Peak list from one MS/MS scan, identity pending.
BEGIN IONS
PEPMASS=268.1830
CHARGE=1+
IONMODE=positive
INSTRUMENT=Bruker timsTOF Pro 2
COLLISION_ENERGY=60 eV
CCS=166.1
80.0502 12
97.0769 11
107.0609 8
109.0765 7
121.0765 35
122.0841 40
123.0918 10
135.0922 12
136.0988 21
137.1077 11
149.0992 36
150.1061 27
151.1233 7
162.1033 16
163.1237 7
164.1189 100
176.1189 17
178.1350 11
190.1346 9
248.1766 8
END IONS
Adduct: [M+H]+
Formula: C14H22FN3O
Smiles: CCc1cc(N2CCOC(CCF)C2)nc(CC)n1
